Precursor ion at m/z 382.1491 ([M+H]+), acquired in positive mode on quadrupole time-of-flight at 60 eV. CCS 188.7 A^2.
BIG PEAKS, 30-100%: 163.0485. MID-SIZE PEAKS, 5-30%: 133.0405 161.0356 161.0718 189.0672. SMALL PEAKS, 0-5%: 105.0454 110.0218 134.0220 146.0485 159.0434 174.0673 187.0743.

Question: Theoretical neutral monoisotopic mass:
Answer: 381.1413
Question: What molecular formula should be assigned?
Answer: C17H18F3N5O2
Question: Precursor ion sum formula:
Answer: C17H19F3N5O2+
Question: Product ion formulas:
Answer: 189.0672 C10H9N2O2+, 163.0485 C6H6F3N2+, 161.0356 C8H5N2O2+, 134.0220 C5H3F3N+
Question: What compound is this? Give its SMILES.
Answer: n1(C)cc(CN(C)C(=O)c2ccc3c(c2)[nH]c(=O)n3CC)c(C(F)(F)F)n1
